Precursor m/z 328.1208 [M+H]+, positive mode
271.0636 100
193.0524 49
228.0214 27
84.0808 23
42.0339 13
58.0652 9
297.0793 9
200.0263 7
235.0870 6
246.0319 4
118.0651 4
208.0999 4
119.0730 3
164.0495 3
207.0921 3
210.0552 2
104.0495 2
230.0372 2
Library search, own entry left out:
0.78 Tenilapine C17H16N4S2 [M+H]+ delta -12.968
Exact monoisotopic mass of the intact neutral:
327.1138
Candidate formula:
C18H18ClN3O
Precursor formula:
C18H19ClN3O+
Give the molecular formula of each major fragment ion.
271.0636 C15H12ClN2O+; 228.0214 C13H7ClNO+; 193.0524 C10H10ClN2+; 84.0808 C5H10N+; 42.0339 C2H4N+
What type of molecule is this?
Benzoxazepines / Dibenzoxazepines
Which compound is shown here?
loxapine
Give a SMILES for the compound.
CN1CCN(C2=Nc3ccccc3Oc3ccc(Cl)cc32)CC1
Instrument:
Orbitrap ID-X
Which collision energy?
NCE 60
